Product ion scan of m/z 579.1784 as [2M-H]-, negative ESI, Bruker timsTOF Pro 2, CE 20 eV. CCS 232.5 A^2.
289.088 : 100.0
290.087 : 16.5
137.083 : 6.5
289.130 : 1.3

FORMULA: C14H15ClN4O
FRAGMENTS: 137.083 C6H9N4-
SMILES: c1cc(Cl)ccc1CC(=O)N1CCC(c2nnc[nH]2)C1
